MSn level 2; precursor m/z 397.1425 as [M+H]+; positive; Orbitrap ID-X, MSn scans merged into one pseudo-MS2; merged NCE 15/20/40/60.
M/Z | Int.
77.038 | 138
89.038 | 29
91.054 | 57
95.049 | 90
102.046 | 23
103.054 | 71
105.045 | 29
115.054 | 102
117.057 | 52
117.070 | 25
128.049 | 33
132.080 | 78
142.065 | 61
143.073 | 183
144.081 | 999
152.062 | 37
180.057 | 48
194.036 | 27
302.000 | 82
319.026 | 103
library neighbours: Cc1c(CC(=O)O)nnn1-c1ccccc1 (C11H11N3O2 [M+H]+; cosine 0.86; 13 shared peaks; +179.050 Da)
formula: C21H21ClN4O2
precursor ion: C21H22ClN4O2+
groups: lactam, urea, benzene ring, indole, aryl chloride
smiles: Cc1cc2cc(CNC(=O)NC3CC(=O)N(c4ccc(Cl)cc4)C3)ccc2[nH]1
